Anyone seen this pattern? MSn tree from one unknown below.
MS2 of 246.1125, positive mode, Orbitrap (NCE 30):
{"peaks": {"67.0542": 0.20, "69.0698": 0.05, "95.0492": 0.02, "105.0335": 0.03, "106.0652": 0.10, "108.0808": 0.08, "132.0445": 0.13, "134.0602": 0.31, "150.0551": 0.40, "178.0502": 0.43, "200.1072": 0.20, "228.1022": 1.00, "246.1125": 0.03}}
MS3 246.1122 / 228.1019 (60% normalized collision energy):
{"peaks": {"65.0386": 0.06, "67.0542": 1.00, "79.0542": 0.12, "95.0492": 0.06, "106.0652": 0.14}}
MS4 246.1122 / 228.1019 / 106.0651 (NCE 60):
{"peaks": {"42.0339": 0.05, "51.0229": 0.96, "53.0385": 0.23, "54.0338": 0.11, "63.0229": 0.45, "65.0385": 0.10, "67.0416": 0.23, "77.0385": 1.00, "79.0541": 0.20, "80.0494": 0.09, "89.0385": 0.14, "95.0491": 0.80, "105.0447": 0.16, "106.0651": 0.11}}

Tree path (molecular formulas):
C14H16NO3+, minus H2O gives C14H14NO2+, minus C7H6O2 gives C7H8N+
Precursor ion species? [M+H]+. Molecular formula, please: C14H15NO3. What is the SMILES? Cc1ccc(NC(=O)C2CC=CC2)cc1C(=O)O.
